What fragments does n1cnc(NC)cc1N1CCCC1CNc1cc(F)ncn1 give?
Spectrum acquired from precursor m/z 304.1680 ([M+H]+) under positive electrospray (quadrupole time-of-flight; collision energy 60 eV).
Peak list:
strong (>30%): 191.1295 [C10H15N4+] 163.0984 [C8H11N4+] 149.0848 137.0828 [C6H9N4+] 81.0455 [C4H5N2+]
medium (5-30%): 135.0670 [C6H7N4+] 126.0468 [C5H5FN3+] 109.0638
